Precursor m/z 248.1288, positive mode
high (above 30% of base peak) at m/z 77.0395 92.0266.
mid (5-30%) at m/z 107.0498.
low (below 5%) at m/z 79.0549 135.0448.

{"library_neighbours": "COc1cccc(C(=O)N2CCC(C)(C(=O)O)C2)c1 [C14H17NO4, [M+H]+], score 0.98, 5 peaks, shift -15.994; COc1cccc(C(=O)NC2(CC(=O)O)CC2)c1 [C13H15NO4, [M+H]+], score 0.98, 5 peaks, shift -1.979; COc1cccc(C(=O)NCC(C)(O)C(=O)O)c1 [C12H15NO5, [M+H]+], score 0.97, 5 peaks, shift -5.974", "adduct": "[M+H]+", "formula": "C14H17NO3", "precursor_ion": "C14H18NO3+", "rdbe": "7", "smiles": "C=CC1OCCC1NC(=O)c1cccc(OC)c1", "instrument": "Bruker timsTOF Pro 2", "collision_energy": "60 eV", "ccs": "155.5"}
